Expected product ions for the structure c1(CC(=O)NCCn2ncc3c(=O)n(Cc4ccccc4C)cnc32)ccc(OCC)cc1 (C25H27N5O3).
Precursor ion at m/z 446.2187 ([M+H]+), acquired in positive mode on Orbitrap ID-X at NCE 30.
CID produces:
|#|m/z (Th)|RA|
|---|---|---|
|1|206.1174|100|
|2|284.1507|58|
|3|105.0696|40|
|4|135.0802|29|
|5|241.1084|13|
|6|446.2183|7|
|7|180.0878|4|
|8|107.0490|3|
|9|267.1239|3|
